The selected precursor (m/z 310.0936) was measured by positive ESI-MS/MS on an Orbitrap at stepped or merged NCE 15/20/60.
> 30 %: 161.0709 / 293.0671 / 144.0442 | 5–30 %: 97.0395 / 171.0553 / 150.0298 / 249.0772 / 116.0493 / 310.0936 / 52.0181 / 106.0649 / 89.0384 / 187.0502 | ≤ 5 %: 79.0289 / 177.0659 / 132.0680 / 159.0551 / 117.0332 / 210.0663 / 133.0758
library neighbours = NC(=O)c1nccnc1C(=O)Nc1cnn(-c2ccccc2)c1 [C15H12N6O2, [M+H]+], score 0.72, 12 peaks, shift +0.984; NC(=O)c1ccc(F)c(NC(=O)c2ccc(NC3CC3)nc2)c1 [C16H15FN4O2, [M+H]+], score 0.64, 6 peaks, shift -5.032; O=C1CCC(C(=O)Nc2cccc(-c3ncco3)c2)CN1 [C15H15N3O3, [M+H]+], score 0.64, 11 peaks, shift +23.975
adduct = [M+H]+
formula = C15H11N5O3
fragments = 293.0671 C15H9N4O3+; 171.0553 C10H7N2O+; 161.0709 C9H9N2O+; 150.0298 C6H4N3O2+; 144.0442 C9H6NO+
neutral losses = H3N (ammonia) to 293.0671
smiles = NC(=O)c1nccnc1C(=O)Nc1cccc(-c2ncco2)c1
